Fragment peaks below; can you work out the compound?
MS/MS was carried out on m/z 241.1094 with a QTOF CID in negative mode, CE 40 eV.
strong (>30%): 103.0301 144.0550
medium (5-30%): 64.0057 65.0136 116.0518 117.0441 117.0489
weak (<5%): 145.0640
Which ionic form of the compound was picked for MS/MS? [M-H]-
What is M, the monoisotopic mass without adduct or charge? 242.1168
Product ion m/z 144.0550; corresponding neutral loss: C5H7NO
Neutral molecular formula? C13H14N4O
List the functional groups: amide, pyridine, pyrazole
Compound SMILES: O=C(NCC1CC1)c1cc(-c2ccncc2)[nH]n1
